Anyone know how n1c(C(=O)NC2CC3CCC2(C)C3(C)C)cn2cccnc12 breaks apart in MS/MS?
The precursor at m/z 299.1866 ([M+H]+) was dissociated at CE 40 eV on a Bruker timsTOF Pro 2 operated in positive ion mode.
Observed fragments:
67.0544:5 79.0545:12 81.0702:97 95.0860:33 118.0410:2 137.1333:15 146.0356:100 163.0621:32
Collision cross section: 179.2
